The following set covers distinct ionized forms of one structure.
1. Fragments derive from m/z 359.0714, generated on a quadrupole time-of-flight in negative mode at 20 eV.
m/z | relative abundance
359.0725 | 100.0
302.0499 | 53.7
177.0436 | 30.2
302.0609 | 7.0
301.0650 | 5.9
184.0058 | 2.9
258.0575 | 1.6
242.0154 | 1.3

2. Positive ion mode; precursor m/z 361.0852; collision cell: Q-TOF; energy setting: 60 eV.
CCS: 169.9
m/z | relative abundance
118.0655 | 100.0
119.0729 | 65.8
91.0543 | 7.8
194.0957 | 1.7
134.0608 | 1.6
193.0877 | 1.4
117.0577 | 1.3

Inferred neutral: 360.0787 from 359.0714 as [M-H]-, 360.0779 from 361.0852 as [M+H]+
What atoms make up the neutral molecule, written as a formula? C17H16N2O5S. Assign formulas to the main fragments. from the [M-H]- precursor, 302.0499 C15H12NO4S-; 301.0650 C15H13N2O3S-. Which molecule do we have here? carbamoylmethyl 3-(2,3-dihydro-1H-indole-1-sulfonyl)benzoate. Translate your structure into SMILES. NC(=O)COC(=O)c1cccc(S(=O)(=O)N2CCc3ccccc32)c1.
